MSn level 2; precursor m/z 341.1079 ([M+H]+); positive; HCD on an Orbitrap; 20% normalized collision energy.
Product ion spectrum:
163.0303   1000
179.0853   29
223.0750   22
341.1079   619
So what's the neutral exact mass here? 340.1005. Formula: C14H17FN4O3S. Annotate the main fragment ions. 163.0303 C8H4FN2O+. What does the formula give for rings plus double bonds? 8. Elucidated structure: C1(CS(N)(=O)=O)CCCN(C(=O)c2cc3nc[nH]c3cc2F)C1.
